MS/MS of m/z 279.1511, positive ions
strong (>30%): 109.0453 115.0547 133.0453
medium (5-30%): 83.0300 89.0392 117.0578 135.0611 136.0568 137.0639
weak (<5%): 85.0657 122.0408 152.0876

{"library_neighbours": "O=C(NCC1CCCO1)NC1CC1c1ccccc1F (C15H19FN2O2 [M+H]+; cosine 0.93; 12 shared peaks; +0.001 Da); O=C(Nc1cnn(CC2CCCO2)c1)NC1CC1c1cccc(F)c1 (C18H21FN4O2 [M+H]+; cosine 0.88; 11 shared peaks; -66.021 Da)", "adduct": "[M+H]+", "candidate_formulas": "C16H23O2P (+0.9 ppm), C15H19FN2O2 (+2.8 ppm), C10H20ClFN6 (+5.8 ppm); 14 CHNOPSFCl formulas within 10 ppm", "formula": "C15H19FN2O2", "fragments": "135.0611 C9H8F+, 133.0453 C9H6F+, 117.0578 C8H7N+, 115.0547 C9H7+, 109.0453 C7H6F+", "smiles": "C1(c2ccccc2F)CC1NC(=O)NC1CCCOC1", "instrument": "Bruker timsTOF Pro 2", "collision_energy": "60 eV", "ccs": "160.8"}
